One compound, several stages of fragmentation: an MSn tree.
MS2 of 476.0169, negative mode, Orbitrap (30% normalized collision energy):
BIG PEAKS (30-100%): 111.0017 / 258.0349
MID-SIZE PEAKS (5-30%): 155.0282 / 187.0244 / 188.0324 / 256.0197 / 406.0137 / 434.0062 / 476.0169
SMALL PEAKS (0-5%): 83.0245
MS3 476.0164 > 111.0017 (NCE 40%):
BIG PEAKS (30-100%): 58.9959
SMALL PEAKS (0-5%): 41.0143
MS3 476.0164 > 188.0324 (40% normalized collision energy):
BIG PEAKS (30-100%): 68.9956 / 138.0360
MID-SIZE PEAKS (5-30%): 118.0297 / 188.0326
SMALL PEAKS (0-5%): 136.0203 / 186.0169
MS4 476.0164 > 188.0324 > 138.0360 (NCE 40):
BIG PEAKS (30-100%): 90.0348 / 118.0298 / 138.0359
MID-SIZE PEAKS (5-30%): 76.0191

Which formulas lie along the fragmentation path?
C15H12F6N3O4S2- -(C11H9F6NO4S)-> C4H3N2S-
ADDUCT	[M-H]-
FORMULA	C15H13F6N3O4S2
CLASS	Benzenoids > Benzene and substituted derivatives > Sulfanilides
SMILES	CC(=O)Nc1nc(C)c(S(=O)(=O)Nc2ccc(C(O)(C(F)(F)F)C(F)(F)F)cc2)s1
